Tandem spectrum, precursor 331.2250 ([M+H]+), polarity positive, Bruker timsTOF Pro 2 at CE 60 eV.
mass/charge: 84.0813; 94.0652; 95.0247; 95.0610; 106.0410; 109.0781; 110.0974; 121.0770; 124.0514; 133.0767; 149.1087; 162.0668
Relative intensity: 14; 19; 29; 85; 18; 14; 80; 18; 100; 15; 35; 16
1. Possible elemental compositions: C16H30F4O2 (-1.4 ppm), C17H26N6O (+2.8 ppm), C12H26F4N6 (+6.7 ppm), C16H30N2O5 (+6.8 ppm); 17 CHNOPSFCl formulas within 10 ppm
2. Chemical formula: C17H26N6O
3. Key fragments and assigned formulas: 149.1087 C9H13N2+; 124.0514 C5H6N3O+; 110.0974 C7H12N+; 95.0610 C5H7N2+; 95.0247 C4H3N2O+
4. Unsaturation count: 8
5. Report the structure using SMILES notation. CCOc1cncc(NCC2CCCN(C)C2c2ccnn2C)n1
